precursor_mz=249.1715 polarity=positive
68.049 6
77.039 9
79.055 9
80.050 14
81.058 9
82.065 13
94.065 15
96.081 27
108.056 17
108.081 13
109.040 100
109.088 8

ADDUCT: [M+H]+
NEUTRAL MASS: 248.1637
FORMULA: C13H20N4O
FRAGMENTS: 109.040 C5H5N2O+; 108.056 C5H6N3+; 96.081 C6H10N+
RDBE: 6
SMILES: c1cc(C(=O)NC2(C)CN3CCC2CC3)nn1C
NAME: 1-methyl-N-{3-methyl-1-azabicyclo[2.2.2]octan-3-yl}-1H-pyrazole-3-carboxamide
INSTRUMENT: Bruker timsTOF Pro 2
COLLISION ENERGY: 60 eV
CCS: 161.2
